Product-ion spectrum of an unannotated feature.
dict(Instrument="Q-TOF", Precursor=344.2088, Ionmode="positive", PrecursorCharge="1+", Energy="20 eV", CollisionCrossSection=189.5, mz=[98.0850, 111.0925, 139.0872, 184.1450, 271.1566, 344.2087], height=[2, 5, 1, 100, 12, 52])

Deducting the [M+H]+ adduct from the precursor gives 344.2088 - 1.0073 = 343.2015 Da.
29 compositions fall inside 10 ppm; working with C18H25N5O2 (+2.0 ppm; RDBE 9).
How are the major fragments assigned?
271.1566 C15H19N4O+, loss of C3H7NO
184.1450 C9H18N3O+, loss of C9H8N2O
111.0925 C6H11N2+, loss of C12H15N3O2
The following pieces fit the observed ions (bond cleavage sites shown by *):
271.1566 *CN1CCN(Cc2nnc(Cc3ccccc3)o2)CC1
184.1450 *CN1CCN(CC(=O)N(C)C)CC1
111.0925 *CN1CCN(C*)CC1
It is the C18H25N5O2 compound drawn as CN(C)C(=O)CN1CCN(Cc2nnc(Cc3ccccc3)o2)CC1.
